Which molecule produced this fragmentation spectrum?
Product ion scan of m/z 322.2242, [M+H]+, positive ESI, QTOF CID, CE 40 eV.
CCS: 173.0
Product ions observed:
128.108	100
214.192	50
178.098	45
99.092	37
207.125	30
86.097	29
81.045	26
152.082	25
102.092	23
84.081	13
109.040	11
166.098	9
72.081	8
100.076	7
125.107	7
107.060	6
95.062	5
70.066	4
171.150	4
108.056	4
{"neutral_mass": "321.2165", "precursor_ion": "C16H28N5O2+", "fragments": "214.192 C11H24N3O+; 207.125 C10H15N4O+; 178.098 C9H12N3O+; 128.108 C7H14NO+; 99.092 C5H11N2+", "formula": "C16H27N5O2", "rdbe": "6", "groups": "amide; tertiary amine; piperazine; morpholine; pyrazole", "smiles": "CCN1CCOC(CN2CCN(C(=O)Cc3ccn[nH]3)CC2)C1"}
